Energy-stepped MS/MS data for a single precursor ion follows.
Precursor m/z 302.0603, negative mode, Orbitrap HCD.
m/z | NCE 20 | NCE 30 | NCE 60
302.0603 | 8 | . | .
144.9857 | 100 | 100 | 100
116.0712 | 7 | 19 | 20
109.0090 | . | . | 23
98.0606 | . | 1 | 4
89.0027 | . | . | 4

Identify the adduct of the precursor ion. [M-H]-
Which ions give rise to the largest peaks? 144.9857 C6H3ClFO-; 116.0712 C5H10NO2-; 109.0090 C6H2FO-
Which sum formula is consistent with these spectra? C13H15ClFNO4
Top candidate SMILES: CN(CCCC(=O)O)C(=O)COc1ccc(F)cc1Cl
